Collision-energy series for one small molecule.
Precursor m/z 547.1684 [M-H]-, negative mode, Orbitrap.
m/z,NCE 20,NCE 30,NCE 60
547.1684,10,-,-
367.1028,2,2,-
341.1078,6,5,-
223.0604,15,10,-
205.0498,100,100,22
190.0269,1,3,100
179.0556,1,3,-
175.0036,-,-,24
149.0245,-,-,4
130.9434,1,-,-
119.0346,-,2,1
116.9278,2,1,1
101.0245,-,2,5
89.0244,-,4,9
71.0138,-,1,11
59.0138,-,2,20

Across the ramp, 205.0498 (C11H9O4-) is the base peak at the low end and 190.0269 (C10H6O4-) at the high end.
- What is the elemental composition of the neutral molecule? C23H32O15
- Give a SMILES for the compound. COc1cc(C=CC(=O)OC2C(O)C(CO)OC2(CO)OC2OC(CO)C(O)C(O)C2O)cc(OC)c1O
- Best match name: Sibiricose A6
- Which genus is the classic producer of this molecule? Polygala
